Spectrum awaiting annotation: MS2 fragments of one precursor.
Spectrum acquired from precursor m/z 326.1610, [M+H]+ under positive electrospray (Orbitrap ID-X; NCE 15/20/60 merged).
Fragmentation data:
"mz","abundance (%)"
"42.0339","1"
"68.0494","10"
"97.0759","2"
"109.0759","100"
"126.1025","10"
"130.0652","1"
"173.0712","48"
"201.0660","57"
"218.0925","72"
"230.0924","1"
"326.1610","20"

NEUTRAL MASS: 325.1539
PRECURSOR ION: C17H20N5O2+
FRAGMENTS: 218.0925 C11H12N3O2+; 201.0660 C11H9N2O2+; 173.0712 C10H9N2O+; 126.1025 C6H12N3+; 109.0759 C6H9N2+; 68.0494 C4H6N+
FORMULA: C17H19N5O2
RDBE: 11
GROUPS: amide; benzene ring; pyrazole; pyrimidine
SMILES: Cc1n[nH]c(C)c1CNC(=O)CCc1nc(=O)c2ccccc2[nH]1
